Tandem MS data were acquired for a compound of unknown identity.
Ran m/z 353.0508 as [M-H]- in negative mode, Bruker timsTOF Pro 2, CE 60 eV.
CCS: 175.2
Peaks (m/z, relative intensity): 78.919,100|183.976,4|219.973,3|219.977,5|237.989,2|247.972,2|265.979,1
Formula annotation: C15H19BrN2O3
Proposed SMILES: c1(NC(=O)CCC(=O)N2CCOCC2)ccc(Br)cc1C
